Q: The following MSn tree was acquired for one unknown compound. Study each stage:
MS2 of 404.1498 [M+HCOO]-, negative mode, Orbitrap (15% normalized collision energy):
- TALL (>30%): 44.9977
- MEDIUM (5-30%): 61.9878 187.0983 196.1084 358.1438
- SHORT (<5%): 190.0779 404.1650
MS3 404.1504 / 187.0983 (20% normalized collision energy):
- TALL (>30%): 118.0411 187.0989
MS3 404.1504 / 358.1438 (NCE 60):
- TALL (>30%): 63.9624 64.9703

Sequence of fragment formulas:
C16H26N3O7S-, minus CH2O2 gives C15H24N3O5S-
FORMULA	C15H25N3O5S
SMILES	O=C(NC1CC1)C(=O)N1CCN(S(=O)(=O)CC2CCCCO2)CC1
